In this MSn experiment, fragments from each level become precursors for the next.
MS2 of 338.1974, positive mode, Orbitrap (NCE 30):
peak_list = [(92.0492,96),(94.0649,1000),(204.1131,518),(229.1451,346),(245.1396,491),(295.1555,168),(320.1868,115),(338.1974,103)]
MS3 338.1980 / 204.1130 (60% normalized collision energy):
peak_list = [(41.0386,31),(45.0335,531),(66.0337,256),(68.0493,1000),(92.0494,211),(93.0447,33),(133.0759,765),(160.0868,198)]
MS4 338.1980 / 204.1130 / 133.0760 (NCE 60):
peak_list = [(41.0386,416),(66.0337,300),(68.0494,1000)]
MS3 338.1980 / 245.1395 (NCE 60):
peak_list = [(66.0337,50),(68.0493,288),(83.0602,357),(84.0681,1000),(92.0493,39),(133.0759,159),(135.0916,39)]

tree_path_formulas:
C19H24N5O+, minus C8H10N2 gives C11H14N3O+, minus C3H5NO gives C8H9N2+
C19H24N5O+, minus C6H7N gives C13H17N4O+
{"adduct": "[M+H]+", "formula": "C19H23N5O", "smiles": "c1ncccc1CN1CCN(C(=O)c2cc(C)nc(C3CC3)n2)CC1"}
